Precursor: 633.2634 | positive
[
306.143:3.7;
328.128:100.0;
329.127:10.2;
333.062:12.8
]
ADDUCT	[2M+Na]+
FORMULA	C15H19N3O4
FRAGMENTS	328.128 C15H19N3NaO4+
RDBE	8
INSTRUMENT	Bruker timsTOF Pro 2
COLLISION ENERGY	20 eV
CCS	238.2
